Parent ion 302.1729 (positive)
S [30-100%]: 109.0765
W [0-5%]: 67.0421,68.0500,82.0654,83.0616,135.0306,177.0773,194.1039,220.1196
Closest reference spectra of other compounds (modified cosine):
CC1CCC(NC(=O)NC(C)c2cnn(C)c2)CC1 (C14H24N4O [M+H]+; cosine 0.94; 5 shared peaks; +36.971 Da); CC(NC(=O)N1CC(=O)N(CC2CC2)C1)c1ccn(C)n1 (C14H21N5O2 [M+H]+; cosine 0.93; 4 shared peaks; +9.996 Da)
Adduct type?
[M+H]+
Formula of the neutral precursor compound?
C14H19N7O
Anyone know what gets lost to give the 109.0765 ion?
C8H11N5O
What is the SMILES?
CC(NC(=O)Nc1nn(C(C)C)cc1C#N)c1cnn(C)c1
Instrument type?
Bruker timsTOF Pro 2
Energy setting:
stepped 20/40/60 eV
CCS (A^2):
173.8
